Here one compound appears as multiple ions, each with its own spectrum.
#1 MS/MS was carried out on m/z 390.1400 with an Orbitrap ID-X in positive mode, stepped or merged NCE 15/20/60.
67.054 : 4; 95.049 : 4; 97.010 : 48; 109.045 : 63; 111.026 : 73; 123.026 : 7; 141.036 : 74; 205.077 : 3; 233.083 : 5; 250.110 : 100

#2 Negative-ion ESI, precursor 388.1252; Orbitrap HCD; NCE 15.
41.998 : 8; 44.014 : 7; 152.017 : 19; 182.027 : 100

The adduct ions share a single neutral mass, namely 389.1327 from 390.1400 as [M+H]+; 389.1325 from 388.1252 as [M-H]-.
FORMULA: C18H20FN5O2S
FRAGMENTS: from the [M+H]+ precursor, 250.110 C11H13FN5O+; 141.036 C7H9OS+; 111.026 C6H7S+; 109.045 C7H6F+; 97.010 C5H5S+
SMILES: Cc1c(NC(=O)NC(CCO)c2cccs2)nnn1Cc1ccccc1F
